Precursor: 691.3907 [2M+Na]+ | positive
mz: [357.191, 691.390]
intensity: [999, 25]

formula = C17H26N4O3
instrument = Bruker timsTOF Pro 2
collision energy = 20/40/60 eV combined
ccs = 274.5
